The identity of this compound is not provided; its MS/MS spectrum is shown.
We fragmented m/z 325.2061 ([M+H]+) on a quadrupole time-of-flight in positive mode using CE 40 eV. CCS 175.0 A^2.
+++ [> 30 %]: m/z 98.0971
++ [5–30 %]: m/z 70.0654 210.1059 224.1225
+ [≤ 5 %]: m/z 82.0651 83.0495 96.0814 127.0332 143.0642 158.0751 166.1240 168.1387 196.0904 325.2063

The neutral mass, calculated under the [M+H]+ assumption, is 325.2061 - 1.0073 = 324.1988 Da.
Of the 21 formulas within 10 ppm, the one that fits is C16H28N4OS (+1.4 ppm, RDBE 5).
Identify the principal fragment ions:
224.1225 C11H18N3S+, loss of C5H11NO
210.1059 C10H16N3S+, loss of C6H13NO
168.1387 C10H18NO+, loss of C6H11N3S
98.0971 C6H12N+, loss of C10H17N3OS
96.0814 C6H10N+, loss of C10H19N3OS
70.0654 C4H8N+, loss of C12H21N3OS
Fragment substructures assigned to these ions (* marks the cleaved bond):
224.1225 *CCC(CC*)Nc1nc(CC(C)C)ns1
168.1387 *C1CCN(CC2CCOC2)CC1
98.0971 *CN1CCC(*)CC1
96.0814 *CN1CCC(*)CC1
Assigned: N-[3-(2-methylpropyl)-1,2,4-thiadiazol-5-yl]-1-[(oxolan-3-yl)methyl]piperidin-4-amine / C16H28N4OS / c1(NC2CCN(CC3CCOC3)CC2)nc(CC(C)C)ns1
